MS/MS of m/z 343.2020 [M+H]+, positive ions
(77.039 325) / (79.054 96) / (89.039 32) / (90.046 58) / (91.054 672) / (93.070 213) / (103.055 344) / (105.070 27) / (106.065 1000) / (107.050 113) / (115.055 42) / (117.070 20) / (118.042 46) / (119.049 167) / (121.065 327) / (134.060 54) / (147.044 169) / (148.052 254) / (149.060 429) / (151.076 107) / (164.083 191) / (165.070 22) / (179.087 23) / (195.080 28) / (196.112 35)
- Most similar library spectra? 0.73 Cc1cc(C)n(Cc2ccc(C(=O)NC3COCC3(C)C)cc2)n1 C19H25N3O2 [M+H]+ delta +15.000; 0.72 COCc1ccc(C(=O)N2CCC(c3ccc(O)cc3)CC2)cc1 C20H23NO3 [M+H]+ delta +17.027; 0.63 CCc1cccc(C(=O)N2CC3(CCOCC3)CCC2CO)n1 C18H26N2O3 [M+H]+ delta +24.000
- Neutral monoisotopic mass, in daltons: 342.1943
- Formula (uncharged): C20H26N2O3
- Identify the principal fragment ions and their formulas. 149.060 C9H9O2+; 106.065 C7H8N+; 91.054 C7H7+
- Which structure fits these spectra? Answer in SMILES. COc1ccc(CCNC(=O)c2ccc(CN(C)C)cc2)cc1OC
- Instrument: Bruker timsTOF Pro 2
- CE: 60 eV
- CCS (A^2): 173.3
